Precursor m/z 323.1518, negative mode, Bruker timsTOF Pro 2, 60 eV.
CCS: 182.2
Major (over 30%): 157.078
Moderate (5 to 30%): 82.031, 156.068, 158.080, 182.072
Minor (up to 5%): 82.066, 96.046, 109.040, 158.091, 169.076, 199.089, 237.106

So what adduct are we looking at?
[M-H]-
Formula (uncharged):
C18H20N4O2
Tentative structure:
Cc1[nH]c(-c2ccccc2)nc1C(=O)N1CCN2C(=O)CCC2C1
